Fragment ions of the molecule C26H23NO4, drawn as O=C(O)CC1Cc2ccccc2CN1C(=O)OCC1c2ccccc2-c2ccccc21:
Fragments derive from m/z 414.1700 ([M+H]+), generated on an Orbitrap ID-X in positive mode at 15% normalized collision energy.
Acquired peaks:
STRONG (30-100%): 179.0857 [C14H11+] 192.1021 [C11H14NO2+]
MEDIUM (5-30%): 132.0809 [C9H10N+] 176.0708 [C10H10NO2+] 218.0815 [C12H12NO3+]
WEAK (0-5%): 236.0922 [C12H14NO4+] 370.1803 [C25H24NO2+]
